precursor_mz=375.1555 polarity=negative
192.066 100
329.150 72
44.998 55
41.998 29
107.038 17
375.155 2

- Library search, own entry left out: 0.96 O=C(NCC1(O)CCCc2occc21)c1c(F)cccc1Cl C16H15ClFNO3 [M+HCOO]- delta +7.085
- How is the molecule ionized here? [M+HCOO]-
- How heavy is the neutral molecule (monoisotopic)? 330.1580
- Formula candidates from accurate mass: C13H23ClN6O2 (+0.6 ppm), C18H22N2O4 (-2.0 ppm), C11H22N8O2S (-4.1 ppm), C11H27FN4O2S2 (+4.1 ppm); 23 CHNOPSFCl formulas within 5 ppm
- Top-ranked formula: C18H22N2O4
- formula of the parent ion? C19H23N2O6-
- Annotate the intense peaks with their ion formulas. 329.150 C18H21N2O4-, 192.066 C10H10NO3-, 107.038 C6H5NO-, 41.998 CNO-
- Which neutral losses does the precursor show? CH2O2 (formic acid from the adduct) to 329.150
- Best-matching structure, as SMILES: CCOc1ccc(NC(=O)NCC2(O)CCCc3occc32)cc1
- Instrument: Orbitrap ID-X
- Energy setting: merged NCE 15/20/60
